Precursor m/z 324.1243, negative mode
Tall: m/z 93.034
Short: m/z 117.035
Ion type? [M-H]-
Which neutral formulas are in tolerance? C19H19NO4 (+0.5 ppm), C7H16F5N7O2 (+9.3 ppm), C11H20FN3O7 (+9.4 ppm); 46 CHNOPSFCl formulas within 10 ppm
What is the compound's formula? C19H19NO4
Which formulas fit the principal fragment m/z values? 93.034 C6H5O-
Detected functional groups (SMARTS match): carboxylic acid, amide, benzene ring, pyrrolidine
Resolved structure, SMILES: O=C(O)c1cccc(CC(=O)N2CCC(Oc3ccccc3)C2)c1
Instrument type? Bruker timsTOF Pro 2
Collision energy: 60 eV
Collision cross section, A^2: 186.8
